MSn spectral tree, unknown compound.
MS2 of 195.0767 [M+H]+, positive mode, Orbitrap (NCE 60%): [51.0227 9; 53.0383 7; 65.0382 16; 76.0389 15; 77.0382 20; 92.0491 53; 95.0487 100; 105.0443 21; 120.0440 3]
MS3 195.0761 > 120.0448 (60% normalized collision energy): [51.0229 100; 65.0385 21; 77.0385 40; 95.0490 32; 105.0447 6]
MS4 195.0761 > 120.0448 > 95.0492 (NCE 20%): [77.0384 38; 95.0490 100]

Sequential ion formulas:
C9H11N2O3+ -(C2H5NO2)-> C7H6NO+
MolecularFormula:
C9H10N2O3
SMILES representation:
O=C(O)CNC(=O)Nc1ccccc1
Putative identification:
[(anilinocarbonyl)amino]acetic acid
